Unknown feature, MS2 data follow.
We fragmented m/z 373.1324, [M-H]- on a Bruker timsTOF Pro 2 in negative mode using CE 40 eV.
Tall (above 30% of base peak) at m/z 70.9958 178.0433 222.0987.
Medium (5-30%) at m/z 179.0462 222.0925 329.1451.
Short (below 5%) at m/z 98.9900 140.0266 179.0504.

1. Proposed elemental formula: C18H22N4O3S
2. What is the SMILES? Cc1nc(-c2cnn(C)c2)sc1C(=O)N1C(C(=O)O)CC2CCCCC21
